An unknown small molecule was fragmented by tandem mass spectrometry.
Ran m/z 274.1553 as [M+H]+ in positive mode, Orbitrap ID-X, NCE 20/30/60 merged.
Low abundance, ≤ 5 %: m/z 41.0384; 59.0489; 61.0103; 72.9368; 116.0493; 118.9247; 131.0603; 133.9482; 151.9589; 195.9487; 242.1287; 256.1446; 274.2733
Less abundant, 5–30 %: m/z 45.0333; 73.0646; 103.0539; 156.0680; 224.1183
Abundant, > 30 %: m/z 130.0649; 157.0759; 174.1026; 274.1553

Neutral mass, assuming [M+H]+: 274.1553 - 1.0073 = 273.1480 Da.
Against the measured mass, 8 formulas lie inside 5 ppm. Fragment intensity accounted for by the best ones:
C15H19N3O2 +1.1 ppm, 90%
C12H20FN3O3 -3.1 ppm, 14%
C13H24NO3P -5.0 ppm, 13%
Going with C15H19N3O2 here - most fragments fit it, +1.1 ppm off, RDBE 8.
How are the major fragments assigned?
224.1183 C14H14N3+, loss of CH6O2
174.1026 C10H12N3+, loss of C5H8O2
157.0759 C10H9N2+, loss of C5H11NO2
156.0680 C10H8N2+, loss of C5H12NO2
130.0649 C9H8N+, loss of C6H12N2O2
73.0646 C4H9O+, loss of C11H11N3O
45.0333 C2H5O+, loss of C13H15N3O
Solution: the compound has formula C15H19N3O2 and SMILES COCC(C)C(=O)NCc1ccccc1-n1ccnc1.
